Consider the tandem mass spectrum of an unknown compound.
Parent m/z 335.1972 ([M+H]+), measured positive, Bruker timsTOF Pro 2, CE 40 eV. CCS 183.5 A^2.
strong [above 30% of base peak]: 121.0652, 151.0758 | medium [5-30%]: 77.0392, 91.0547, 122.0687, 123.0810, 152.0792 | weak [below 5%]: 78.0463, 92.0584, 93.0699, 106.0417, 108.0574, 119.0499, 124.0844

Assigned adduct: [M+H]+. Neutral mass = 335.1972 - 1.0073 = 334.1899 Da.
Entry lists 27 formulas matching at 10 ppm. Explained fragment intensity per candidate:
C18H26N2O4 +2.0 ppm, 97%
C12H27N6O3P +5.1 ppm, 97%
C11H23FN8O3 +6.6 ppm, 96%
Candidate C18H26N2O4 preferred (+2.0 ppm, RDBE 7); candidates such as C12H27N6O3P achieve the same coverage only with more heteroatom kinds.
Subformula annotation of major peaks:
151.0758 C9H11O2+, loss of C9H16N2O2
123.0810 C8H11O+, loss of C10H16N2O3
121.0652 C8H9O+, loss of C10H18N2O3
91.0547 C7H7+, loss of C11H20N2O4; benzyl/tropylium
77.0392 C6H5+, loss of C12H22N2O4; phenyl
Here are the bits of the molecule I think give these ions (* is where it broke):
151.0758 *Cc1cc(OC)ccc1OC
Spectrum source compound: COc1ccc(OC)c(CN2CCN(C(=O)C3CCCO3)CC2)c1, C18H26N2O4.
A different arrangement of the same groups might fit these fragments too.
